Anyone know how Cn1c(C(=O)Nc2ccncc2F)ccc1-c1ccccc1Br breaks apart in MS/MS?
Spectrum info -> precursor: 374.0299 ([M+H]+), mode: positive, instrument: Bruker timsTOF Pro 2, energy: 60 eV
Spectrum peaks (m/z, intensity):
114.047 9
128.063 3
154.066 14
182.061 4
183.068 3
192.965 100
261.987 19
CCS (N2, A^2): 182.3
